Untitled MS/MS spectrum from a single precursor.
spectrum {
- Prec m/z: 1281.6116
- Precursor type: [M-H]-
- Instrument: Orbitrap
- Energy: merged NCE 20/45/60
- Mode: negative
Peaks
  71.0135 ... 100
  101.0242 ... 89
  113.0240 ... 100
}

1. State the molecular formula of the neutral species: C60H98O29
2. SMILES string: CC1(C)CC2C3=CCC4C5(C)CCC(OC6OC(CO)C(O)C(OC7OC(CO)C(O)C(OC8OC(CO)C(O)C(OC9OC(COC%10OC(CO)C(O)C(O)C%10O)C(O)C(O)C9O)C8O)C7O)C6O)C(C)(C)C5CCC4(C)C3(C)CCC2(C(=O)O)CC1O
